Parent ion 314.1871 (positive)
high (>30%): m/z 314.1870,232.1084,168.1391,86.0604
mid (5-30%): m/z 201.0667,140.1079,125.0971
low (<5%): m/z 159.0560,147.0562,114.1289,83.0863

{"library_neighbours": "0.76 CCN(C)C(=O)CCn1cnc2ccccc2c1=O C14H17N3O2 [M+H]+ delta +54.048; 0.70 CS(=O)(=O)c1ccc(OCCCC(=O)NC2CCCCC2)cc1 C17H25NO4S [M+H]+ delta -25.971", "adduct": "[M+H]+", "candidate_formulas": "C13H26F3N3S (-0.4 ppm), C18H23N3O2 (+2.5 ppm), C8H24FN9OS (-3.3 ppm), C8H21F2N9O2 (+3.8 ppm); 25 CHNOPSFCl formulas within 10 ppm", "formula": "C18H23N3O2", "fragments": "232.1084 C12H14N3O2+; 201.0667 C11H9N2O2+; 168.1391 C10H18NO+; 140.1079 C8H14NO+; 86.0604 C4H8NO+", "groups": "amide; benzene ring", "smiles": "CC(N(C)C(=O)CCn1ncc(=O)c2ccccc21)C1(C)CC1", "instrument": "Bruker timsTOF Pro 2", "collision_energy": "20 eV", "ccs": "176.6"}
